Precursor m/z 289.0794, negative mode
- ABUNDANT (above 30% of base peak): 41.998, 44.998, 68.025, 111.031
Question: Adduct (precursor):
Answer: [M+HCOO]-
Question: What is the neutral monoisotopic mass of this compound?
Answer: 244.0808
Question: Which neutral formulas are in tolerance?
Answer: C14H10F2N2 (0.0 ppm), C7H18FN2O2PS (+0.5 ppm), C8H12N4O5 (+1.8 ppm), C11H11F3N2O (-4.7 ppm); 9 CHNOPSFCl formulas within 5 ppm
Question: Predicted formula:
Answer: C8H12N4O5
Question: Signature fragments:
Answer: 41.998 = cyanate
Question: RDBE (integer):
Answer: 5
Question: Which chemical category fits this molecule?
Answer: Nucleosides, nucleotides, and analogues > Triazole ribonucleosides and ribonucleotides
Question: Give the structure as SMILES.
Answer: O=C(N)c1ncn(C2OC(CO)C(O)C2O)n1
Question: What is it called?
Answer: ribavirin
Question: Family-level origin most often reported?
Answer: Trichocomaceae
Question: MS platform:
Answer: Orbitrap ID-X
Question: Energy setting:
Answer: NCE 60%
